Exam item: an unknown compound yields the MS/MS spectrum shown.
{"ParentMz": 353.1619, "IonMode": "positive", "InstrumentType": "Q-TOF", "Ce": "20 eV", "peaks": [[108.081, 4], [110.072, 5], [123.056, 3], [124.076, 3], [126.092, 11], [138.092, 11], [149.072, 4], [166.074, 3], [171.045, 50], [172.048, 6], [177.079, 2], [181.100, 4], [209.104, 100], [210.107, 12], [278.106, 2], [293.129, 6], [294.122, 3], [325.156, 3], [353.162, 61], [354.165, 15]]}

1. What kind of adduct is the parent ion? [M+H]+
2. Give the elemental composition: C19H20N4O3
3. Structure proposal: COC1CN(C(=O)c2occc2-c2ccccc2)CC1c1cn(C)nn1
